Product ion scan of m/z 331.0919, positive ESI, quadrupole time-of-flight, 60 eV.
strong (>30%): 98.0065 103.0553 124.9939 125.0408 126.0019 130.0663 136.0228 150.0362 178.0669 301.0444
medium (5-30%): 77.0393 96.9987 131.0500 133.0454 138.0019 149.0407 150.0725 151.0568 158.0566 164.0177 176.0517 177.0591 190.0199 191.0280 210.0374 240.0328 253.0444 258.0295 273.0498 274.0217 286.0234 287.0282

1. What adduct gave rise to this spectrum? [M+H]+
2. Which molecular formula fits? C17H15FN2O2S
3. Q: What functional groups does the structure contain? benzene ring, thiophene, pyrimidine, aryl fluoride
4. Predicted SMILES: CCOc1ccc(C=C(C)c2nc3sccc3c(=O)[nH]2)cc1F
